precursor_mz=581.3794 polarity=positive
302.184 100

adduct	[2M+Na]+
formula	C15H25N3O2
fragments	302.184 C15H25N3NaO2+
instrument	Bruker timsTOF Pro 2
collision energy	60 eV
ccs	249.8
